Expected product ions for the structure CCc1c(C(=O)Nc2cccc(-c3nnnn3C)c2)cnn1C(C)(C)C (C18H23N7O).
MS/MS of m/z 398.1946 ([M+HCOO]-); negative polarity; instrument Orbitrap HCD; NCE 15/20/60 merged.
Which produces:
<MZ>44.9977 95.0609 131.0484 151.1232 352.1880</MZ>
<RelativeIntensity>13 58 15 9 100</RelativeIntensity>
<annotation>"" "C5H7N2-" "" "C9H15N2-" "C18H22N7O-"</annotation>
